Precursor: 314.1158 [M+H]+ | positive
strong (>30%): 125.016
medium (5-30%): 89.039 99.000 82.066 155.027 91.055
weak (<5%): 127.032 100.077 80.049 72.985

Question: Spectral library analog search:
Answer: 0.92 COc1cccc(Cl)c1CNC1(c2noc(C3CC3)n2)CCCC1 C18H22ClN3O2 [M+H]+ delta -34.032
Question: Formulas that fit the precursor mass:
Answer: C15H20ClNO4 (+1.4 ppm), C10H17F6NO3 (-8.7 ppm), C9H18F2N5O3P (-9.6 ppm), C12H19F3NO3P (+9.8 ppm); 46 CHNOPSFCl formulas within 10 ppm
Question: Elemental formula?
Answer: C15H20ClNO4
Question: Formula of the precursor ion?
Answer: C15H21ClNO4+
Question: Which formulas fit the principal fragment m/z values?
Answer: 155.027 C8H8ClO+; 125.016 C7H6Cl+; 99.000 C5H4Cl+; 89.039 C7H5+; 82.066 C5H8N+
Question: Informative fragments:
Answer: 125.016 = chlorobenzyl, 91.055 = benzyl/tropylium
Question: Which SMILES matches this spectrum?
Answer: COc1ccc(Cl)cc1CC(=O)N1CC(OC)CC1CO
Question: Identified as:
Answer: 2-(5-chloro-2-methoxyphenyl)-1-[(2S,4S)-2-(hydroxymethyl)-4-methoxypyrrolidin-1-yl]ethan-1-one
Question: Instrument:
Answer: Bruker timsTOF Pro 2
Question: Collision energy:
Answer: 60 eV
Question: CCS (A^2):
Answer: 169.9
